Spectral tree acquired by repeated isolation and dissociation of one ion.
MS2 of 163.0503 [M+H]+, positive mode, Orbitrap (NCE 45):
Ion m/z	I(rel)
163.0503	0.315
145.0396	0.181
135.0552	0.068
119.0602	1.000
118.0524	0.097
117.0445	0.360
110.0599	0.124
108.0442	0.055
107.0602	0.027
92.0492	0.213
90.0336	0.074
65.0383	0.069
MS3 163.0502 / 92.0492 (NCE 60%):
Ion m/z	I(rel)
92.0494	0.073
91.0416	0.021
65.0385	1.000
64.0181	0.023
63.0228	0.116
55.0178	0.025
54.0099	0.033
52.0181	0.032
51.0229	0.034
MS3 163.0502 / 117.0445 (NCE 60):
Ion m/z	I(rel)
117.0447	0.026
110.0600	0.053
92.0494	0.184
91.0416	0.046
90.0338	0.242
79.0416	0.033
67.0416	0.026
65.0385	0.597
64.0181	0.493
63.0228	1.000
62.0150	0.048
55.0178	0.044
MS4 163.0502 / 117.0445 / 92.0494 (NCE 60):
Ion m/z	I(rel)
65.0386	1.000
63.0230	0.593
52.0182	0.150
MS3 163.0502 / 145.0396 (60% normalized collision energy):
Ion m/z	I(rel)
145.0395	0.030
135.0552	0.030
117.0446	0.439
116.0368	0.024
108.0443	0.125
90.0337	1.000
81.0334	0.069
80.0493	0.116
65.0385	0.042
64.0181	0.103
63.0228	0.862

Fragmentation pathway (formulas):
C8H7N2O2+, minus CH2O2 gives C7H5N2+
C8H7N2O2+, minus H2O gives C8H5N2O+
1. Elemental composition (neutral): C8H6N2O2
2. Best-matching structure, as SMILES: O=C(O)c1c[nH]c2ncccc12
